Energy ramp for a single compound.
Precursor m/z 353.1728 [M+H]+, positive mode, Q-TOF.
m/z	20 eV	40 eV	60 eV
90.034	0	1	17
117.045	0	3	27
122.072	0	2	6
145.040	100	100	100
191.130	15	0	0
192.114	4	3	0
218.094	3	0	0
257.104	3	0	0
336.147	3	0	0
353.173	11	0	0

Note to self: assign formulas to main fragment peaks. 191.130 C10H15N4+, 145.040 C8H5N2O+, 117.045 C7H5N2+, 90.034 C6H4N+
Q: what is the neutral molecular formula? C18H20N6O2
SMILES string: n1cc(C(=O)NC2CCC(=O)NC2c2ccnn2CC)c2ccccn12
Name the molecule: N-[2-(1-ethyl-1H-pyrazol-5-yl)-6-oxopiperidin-3-yl]pyrazolo[1,5-a]pyridine-3-carboxamide
